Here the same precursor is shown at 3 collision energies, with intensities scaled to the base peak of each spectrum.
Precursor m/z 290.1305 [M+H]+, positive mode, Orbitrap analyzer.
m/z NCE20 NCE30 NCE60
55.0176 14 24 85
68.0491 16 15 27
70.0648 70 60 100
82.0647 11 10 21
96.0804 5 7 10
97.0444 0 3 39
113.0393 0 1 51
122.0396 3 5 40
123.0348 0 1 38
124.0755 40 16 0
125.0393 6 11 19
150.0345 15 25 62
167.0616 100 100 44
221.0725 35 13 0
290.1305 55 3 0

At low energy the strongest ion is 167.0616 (C8H8FN2O+), but at high energy 70.0648 (C4H8N+) outgrows it.
Fragments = 221.0725 C11H10FN2O2+, 167.0616 C8H8FN2O+, 125.0393 C7H6FO+, 113.0393 C6H6FO+, 97.0444 C6H6F+, 96.0804 C6H10N+, 82.0647 C5H8N+, 70.0648 C4H8N+
Formula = C15H16FN3O2
Name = 1-{3-[(4-fluorophenoxy)methyl]-1,2,4-oxadiazol-5-yl}-5-azaspiro[2.4]heptane
Smiles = o1nc(COc2ccc(F)cc2)nc1C1CC12CCNC2
